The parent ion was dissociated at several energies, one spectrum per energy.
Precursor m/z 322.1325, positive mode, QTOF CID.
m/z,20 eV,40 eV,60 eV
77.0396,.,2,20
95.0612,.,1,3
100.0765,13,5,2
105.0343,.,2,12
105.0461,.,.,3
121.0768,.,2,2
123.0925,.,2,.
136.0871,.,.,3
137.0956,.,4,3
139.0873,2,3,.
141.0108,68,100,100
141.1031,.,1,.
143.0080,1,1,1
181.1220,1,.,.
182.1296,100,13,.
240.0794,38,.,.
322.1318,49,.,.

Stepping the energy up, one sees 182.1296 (C9H16N3O+) lose its lead to 141.0108 (C7H6ClO+).
Adduct: [M+H]+
What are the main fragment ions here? 240.0794 C12H15ClNO2+; 182.1296 C9H16N3O+; 141.0108 C7H6ClO+; 105.0343 C7H5O+; 100.0765 C5H10NO+; 77.0396 C6H5+
Which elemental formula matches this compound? C16H20ClN3O2
Q: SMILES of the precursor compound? Cn1cc(C2(C)CN(Cc3ccc(O)c(Cl)c3)CCO2)cn1
